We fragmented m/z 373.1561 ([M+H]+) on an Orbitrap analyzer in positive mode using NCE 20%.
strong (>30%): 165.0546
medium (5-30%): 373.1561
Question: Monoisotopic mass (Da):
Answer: 372.1485
Question: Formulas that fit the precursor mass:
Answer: C20H21FN2O4 (+0.8 ppm), C22H25ClO3 (-1.1 ppm), C17H22F2N2O5 (-2.3 ppm), C17H28ClF3OS (-3.6 ppm); 48 CHNOPSFCl formulas within 5 ppm
Question: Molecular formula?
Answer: C20H21FN2O4
Question: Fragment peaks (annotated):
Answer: 165.0546 C9H9O3+
Question: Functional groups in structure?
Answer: amide, lactam, methoxy, benzene ring, aryl fluoride
Question: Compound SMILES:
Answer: c1c(OC)cc(OC)cc1C(=O)NCC1CC(=O)N(c2ccc(F)cc2)C1
